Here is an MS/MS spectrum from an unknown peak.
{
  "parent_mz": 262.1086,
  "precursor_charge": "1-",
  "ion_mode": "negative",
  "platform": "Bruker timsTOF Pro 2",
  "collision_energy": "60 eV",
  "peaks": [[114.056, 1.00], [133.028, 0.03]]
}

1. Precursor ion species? [M-H]-
2. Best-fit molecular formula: C14H17NO4
3. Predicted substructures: carboxylic acid; amide; methoxy; benzene ring; pyrrolidine
4. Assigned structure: COc1ccccc1CC(=O)N1CCCC1C(=O)O
